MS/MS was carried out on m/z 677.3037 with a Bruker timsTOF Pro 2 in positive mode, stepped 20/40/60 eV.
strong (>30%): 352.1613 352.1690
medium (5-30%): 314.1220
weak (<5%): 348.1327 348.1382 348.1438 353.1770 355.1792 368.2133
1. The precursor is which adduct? [2M+Na]+
2. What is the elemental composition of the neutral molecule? C18H21N3O3
